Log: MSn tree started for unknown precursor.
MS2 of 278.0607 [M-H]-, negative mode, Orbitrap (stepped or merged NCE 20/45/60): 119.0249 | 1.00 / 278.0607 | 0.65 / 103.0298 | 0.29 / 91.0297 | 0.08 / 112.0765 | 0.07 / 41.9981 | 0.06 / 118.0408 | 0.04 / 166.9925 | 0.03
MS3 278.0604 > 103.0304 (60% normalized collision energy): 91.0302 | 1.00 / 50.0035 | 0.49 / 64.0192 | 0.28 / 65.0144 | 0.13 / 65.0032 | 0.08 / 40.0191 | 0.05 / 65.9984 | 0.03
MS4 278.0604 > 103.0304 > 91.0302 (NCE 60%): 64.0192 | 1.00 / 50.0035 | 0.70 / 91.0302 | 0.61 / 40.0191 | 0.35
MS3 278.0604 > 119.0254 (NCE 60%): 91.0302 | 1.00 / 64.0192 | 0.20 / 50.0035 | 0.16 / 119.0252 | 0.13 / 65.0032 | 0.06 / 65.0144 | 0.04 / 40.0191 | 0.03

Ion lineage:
C12H12N3O3S- -(C6H9NO3S)-> C6H3N2- -(C)-> C5H3N2-
- So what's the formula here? C12H13N3O3S
- Structure, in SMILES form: C1CCC(C(=O)NS(=O)(=O)c2cncc(C#N)c2)C1
